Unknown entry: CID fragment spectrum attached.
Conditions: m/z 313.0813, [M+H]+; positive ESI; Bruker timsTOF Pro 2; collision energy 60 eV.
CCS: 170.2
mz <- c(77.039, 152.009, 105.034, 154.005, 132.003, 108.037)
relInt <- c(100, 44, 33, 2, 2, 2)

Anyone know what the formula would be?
C17H13FN2OS
Predicted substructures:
amide; benzene ring; thiazole; aryl fluoride
Canonical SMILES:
c1cccc(C(=O)NCc2nc(-c3ccccc3F)cs2)c1
